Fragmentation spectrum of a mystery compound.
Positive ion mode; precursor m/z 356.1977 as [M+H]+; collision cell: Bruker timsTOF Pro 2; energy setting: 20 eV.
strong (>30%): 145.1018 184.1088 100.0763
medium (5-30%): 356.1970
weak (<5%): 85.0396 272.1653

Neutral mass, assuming [M+H]+: 356.1977 - 1.0073 = 355.1904 Da.
Mass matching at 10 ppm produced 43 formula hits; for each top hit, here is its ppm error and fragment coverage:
C13H25N9OS +0.4 ppm, 100%
C20H25N3O3 +2.3 ppm, 100%
C10H23F2N9O3 +3.5 ppm, 100%
Fragment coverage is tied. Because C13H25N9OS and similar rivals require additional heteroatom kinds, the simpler C20H25N3O3 is chosen (+2.3 ppm; RDBE 10).
My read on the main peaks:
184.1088 C8H14N3O2+, loss of C12H12O
145.1018 C11H13+, loss of C9H13N3O3
100.0763 C5H10NO+, loss of C15H16N2O2
Answer: C20H25N3O3, C1CCC(C)(C(=O)N2CC(OC)CC2c2nnc(C)o2)c2ccccc21
